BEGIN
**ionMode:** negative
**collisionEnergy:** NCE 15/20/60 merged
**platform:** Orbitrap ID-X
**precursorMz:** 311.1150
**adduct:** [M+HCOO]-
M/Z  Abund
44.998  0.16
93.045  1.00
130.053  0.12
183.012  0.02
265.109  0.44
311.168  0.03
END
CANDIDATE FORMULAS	C15H14N4O (+0.1 ppm), C7H15F5N4O (+0.7 ppm), C15H22S2 (+1.9 ppm); 8 CHNOPSFCl formulas within 5 ppm
FORMULA	C15H14N4O
FRAGMENTS	265.109 C15H13N4O-, 130.053 C8H6N2-, 93.045 C5H5N2-
CLASS	N-alkylindoles
SMILES	Cn1ccc2cc(NC(=O)Nc3cccnc3)ccc21
